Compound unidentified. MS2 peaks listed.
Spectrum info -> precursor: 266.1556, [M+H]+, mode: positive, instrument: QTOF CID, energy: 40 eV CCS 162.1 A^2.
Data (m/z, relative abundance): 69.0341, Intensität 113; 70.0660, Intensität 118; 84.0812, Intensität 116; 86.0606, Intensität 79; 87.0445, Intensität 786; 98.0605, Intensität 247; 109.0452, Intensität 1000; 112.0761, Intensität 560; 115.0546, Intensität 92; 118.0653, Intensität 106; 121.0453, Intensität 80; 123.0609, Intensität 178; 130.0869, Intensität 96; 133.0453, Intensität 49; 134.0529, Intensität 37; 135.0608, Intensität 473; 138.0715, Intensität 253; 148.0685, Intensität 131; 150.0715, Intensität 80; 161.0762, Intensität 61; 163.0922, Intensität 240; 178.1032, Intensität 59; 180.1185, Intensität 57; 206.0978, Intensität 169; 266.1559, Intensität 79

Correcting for [M+H]+, the parent compound comes out at 266.1556 - 1.0073 = 265.1483 Da.
Neutral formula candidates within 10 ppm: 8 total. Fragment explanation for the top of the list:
C15H20FNO2 +1.9 ppm, 100%
C8H17F2N7O +7.8 ppm, 52%
C10H23N3O3S +8.7 ppm, 53%
Fragment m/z 109.0452 (C7H6F+) is derivable from C15H20FNO2 only; C10H23N3O3S lacks the atoms for it.
Selected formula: C15H20FNO2 (error +1.9 ppm, RDBE 6).
So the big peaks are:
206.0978 C12H13FNO+, loss of C3H8O
163.0922 C11H12F+, loss of C4H9NO2
138.0715 C8H9FN+, loss of C7H12O2
135.0608 C9H8F+, loss of C6H13NO2
123.0609 C8H8F+, loss of C7H13NO2
112.0761 C6H10NO+, loss of C9H11FO
109.0452 C7H6F+, loss of C8H15NO2; fluorobenzyl
98.0605 C5H8NO+, loss of C10H13FO
87.0445 C4H7O2+, loss of C11H14FN
Best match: CC1CC(c2ccc(F)cc2)CN1CCCC(=O)O [C15H20FNO2]
